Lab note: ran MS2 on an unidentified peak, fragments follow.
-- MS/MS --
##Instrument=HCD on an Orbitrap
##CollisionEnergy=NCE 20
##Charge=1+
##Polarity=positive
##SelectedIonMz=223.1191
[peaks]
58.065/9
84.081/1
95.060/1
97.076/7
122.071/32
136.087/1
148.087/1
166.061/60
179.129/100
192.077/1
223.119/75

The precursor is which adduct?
[M+H]+
Determine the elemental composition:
C10H14N4O2
Output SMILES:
CN1CCN(c2cnc(C(=O)O)cn2)CC1
